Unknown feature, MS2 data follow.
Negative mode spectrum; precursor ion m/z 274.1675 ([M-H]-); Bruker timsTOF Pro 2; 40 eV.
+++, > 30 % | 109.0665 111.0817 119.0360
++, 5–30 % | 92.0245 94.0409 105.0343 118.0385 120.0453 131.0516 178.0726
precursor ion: C14H20N5O-
fragments: 178.0726 C7H8N5O-; 119.0360 C5H3N4-; 111.0817 C7H11O-; 109.0665 C7H9O-
formula: C14H21N5O
smiles: CC1CCCCC1OCCNc1ccc2nncn2n1
